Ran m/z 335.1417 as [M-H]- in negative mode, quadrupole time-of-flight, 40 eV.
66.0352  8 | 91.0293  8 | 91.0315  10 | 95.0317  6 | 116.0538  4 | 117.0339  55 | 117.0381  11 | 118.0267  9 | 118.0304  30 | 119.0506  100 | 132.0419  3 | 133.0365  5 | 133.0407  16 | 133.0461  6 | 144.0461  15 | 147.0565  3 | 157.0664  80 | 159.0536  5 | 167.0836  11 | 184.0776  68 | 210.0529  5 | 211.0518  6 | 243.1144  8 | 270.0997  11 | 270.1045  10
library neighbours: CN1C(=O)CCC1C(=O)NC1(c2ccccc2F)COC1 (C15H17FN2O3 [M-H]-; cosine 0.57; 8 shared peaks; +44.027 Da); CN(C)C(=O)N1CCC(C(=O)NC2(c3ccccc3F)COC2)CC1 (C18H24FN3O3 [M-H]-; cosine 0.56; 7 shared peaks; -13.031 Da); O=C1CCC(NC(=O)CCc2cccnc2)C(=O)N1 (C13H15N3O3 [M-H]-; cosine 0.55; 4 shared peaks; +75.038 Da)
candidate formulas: C17H27ClF2S (-0.1 ppm), C17H21FN2O4 (+1.3 ppm), C13H20N8OS (+2.7 ppm), C11H22FN6O3P (+4.4 ppm); 51 CHNOPSFCl formulas within 10 ppm
formula: C17H21FN2O4
fragments: 270.0997 C15H14N2O3-, 133.0407 C7H5N2O-, 119.0506 C8H7O-, 118.0304 C7H4NO-, 117.0339 C8H5O-
smiles: COCCN1CC(C(=O)NC2(c3ccccc3F)COC2)CC1=O
